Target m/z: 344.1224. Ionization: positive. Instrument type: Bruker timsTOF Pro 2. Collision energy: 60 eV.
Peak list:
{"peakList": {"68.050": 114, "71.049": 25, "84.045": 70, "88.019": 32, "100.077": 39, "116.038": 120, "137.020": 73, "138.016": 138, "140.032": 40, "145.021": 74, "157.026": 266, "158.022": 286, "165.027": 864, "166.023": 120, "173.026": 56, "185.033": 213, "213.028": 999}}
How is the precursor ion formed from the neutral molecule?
[M+H]+
What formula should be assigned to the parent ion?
C15H17F3N3O3+
Fragment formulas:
213.028 C9H4F3N2O+, 185.033 C8H4F3N2+, 100.077 C5H10NO+, 84.045 C4H6NO+, 68.050 C4H6N+
Give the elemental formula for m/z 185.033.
C8H4F3N2+
Formula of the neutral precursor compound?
C15H16F3N3O3
DBE:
8
Deduced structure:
COC1CN(C(=O)c2n[nH]c3ccc(C(F)(F)F)cc23)CC1OC
